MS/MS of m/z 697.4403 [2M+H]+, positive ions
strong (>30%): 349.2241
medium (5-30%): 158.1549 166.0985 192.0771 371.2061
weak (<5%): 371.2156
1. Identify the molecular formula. C18H28N4O3
2. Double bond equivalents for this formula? 7
3. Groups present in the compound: amide; urea; pyridine
4. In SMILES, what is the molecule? CN(C)C(=O)c1ccnc(NC(=O)NCC(C)(C)C2CCOCC2)c1
5. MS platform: Bruker timsTOF Pro 2
6. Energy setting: 40 eV
7. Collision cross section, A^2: 261.0
